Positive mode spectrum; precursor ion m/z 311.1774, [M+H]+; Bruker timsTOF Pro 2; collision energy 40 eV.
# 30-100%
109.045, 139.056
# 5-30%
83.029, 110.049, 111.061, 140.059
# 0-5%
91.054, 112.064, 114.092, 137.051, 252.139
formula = C16H23FN2O3
smiles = CNC(=O)C1(COC)CCCN1Cc1cc(F)ccc1OC
